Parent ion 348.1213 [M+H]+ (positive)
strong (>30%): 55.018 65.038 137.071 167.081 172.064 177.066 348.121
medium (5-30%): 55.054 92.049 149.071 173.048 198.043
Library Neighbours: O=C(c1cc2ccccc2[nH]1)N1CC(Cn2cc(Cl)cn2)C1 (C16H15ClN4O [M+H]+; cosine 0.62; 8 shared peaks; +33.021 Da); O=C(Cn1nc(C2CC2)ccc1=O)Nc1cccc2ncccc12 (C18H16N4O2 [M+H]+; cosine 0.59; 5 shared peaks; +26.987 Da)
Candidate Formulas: C15H22ClNO6 (+1.3 ppm), C12H24F2NO4PS (+2.5 ppm), C16H18ClN5O2 (-2.5 ppm), C13H18F5NO4 (-4.5 ppm); 41 CHNOPSFCl formulas within 5 ppm
Formula: C16H18ClN5O2
Groups: amide, pyrazole, pyrimidine, aryl chloride
Smiles: n1cn(CC(=O)N2CC(Cn3cc(Cl)cn3)C2)c(=O)cc1C1CC1
Instrument: Orbitrap ID-X, MSn scans merged into one pseudo-MS2
Collision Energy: stepped or merged NCE 20/40/45/60
